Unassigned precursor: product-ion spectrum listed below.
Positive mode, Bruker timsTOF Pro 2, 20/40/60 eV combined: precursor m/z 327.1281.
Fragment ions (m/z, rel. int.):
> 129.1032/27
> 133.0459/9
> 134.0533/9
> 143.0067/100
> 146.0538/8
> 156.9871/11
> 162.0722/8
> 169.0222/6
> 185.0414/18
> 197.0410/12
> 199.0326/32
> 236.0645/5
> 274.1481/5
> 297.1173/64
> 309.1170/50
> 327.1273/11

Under [M+H]+, neutral M equals 327.1281 - 1.0073 = 326.1208 Da.
Formula: C16H20ClFN2O2, +3.3 ppm, RDBE 7 (one of 54 candidates at 10 ppm).
Consistent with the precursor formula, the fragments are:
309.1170 C16H19ClFN2O+, loss of water (H2O)
297.1173 C15H19ClFN2O+, loss of formaldehyde (CH2O)
199.0326 C10H9ClFO+, loss of C6H12N2O
156.9871 C7H3ClFO+, loss of C9H18N2O
143.0067 C7H5ClF+, loss of C9H16N2O2
133.0459 C9H6F+, loss of C7H15ClN2O2
129.1032 C6H13N2O+, loss of C10H8ClFO
Result: rac-3-{[(2R,3S)-2-(4-chloro-3-fluorophenyl)oxolan-3-yl]amino}-1-ethylpyrrolidin-2-one | C16H20ClFN2O2 | CCN1CCC(NC2CCOC2c2ccc(Cl)c(F)c2)C1=O
